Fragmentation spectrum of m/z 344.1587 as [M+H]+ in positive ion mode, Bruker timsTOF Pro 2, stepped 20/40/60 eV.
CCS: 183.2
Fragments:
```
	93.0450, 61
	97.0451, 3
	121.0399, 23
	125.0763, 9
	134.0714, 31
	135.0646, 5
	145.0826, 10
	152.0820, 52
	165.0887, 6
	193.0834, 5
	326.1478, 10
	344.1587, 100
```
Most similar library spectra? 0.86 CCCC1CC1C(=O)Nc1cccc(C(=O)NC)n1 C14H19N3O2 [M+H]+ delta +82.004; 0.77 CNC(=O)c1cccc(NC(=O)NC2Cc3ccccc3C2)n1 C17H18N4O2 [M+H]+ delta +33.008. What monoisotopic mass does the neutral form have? 343.1508. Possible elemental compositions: C12H30N3O2PS2 (-0.8 ppm), C19H22FN3S (-1.2 ppm), C16H20F3N3O2 (+1.9 ppm), C21H23ClFN (+3.3 ppm), C11H21N9O2S (-7.2 ppm); 52 CHNOPSFCl formulas within 10 ppm. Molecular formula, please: C16H20F3N3O2. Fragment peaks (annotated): 152.0820 C7H10N3O+; 134.0714 C7H8N3+; 93.0450 C5H5N2+. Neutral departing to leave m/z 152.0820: C9H11F3O. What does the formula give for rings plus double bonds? 7. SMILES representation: CNC(=O)c1cccc(NC(=O)CC2CCC(C(F)(F)F)CC2)n1.
